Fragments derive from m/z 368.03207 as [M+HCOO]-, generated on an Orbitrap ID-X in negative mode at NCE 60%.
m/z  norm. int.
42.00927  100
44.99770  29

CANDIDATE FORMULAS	C14H8F3N3OS (-0.5 ppm), C13H11Cl2N5O (-0.6 ppm), C11H7ClFN7O2 (+1.5 ppm), C9H6FN9O2S (-3.3 ppm); 46 CHNOPSFCl formulas within 5 ppm
FORMULA	C13H11Cl2N5O
SMILES	Cn1nnnc1NCc1ccc(-c2ccc(Cl)cc2Cl)o1
NAME	N-{[5-(2,4-dichlorophenyl)furan-2-yl]methyl}-1-methyl-1H-tetrazol-5-amine
